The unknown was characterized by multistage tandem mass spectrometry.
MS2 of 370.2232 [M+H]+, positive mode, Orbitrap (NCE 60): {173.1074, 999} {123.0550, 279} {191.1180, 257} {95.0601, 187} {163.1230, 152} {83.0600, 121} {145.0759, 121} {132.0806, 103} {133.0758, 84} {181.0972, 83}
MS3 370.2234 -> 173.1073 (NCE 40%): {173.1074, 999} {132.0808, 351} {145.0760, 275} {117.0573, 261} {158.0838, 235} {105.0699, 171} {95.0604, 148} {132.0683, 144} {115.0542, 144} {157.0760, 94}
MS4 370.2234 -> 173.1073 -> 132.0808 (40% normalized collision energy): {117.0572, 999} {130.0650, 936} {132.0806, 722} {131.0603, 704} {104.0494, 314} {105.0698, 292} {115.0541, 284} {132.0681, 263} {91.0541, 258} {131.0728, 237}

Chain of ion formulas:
C20H28N5O2+ -(C9H15N3O2)-> C11H13N2+ -(C2H3N)-> C9H10N+
Q: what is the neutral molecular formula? C20H27N5O2. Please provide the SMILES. Cn1cc(C(=O)Nc2ccc(N3CCOCC3)cn2)c(C2CCCCC2)n1.
